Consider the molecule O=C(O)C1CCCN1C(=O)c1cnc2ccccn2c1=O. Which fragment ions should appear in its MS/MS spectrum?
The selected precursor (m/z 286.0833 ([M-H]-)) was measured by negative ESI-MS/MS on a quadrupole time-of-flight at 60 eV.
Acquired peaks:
dominant (> 30 %):
117.0450
intermediate (5–30 %):
141.0444, 145.0416, 145.0381
CCS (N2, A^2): 167.3
